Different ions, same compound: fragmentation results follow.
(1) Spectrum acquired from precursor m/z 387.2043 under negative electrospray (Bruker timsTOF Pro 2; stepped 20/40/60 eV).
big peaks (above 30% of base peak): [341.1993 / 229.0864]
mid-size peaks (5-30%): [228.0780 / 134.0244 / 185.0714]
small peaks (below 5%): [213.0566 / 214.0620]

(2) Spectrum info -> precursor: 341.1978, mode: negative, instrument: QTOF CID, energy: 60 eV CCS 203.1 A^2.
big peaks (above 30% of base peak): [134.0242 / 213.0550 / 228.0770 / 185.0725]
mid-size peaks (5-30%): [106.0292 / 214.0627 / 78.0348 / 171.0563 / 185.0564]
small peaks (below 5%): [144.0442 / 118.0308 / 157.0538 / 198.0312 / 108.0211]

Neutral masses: 342.2061 from 387.2043 as [M+HCOO]-, 342.2051 from 341.1978 as [M-H]-.
FORMULA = C19H26N4O2
FRAGMENTS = from the [M+HCOO]- precursor, 341.1993 C19H25N4O2-, 228.0780 C12H10N3O2-, 214.0620 C11H8N3O2-, 185.0714 C11H9N2O-, 134.0244 C7H4NO2-
SMILES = Cc1c(C(=O)Nc2ccc(OCCN3CCC(C)C3)cc2)cnn1C
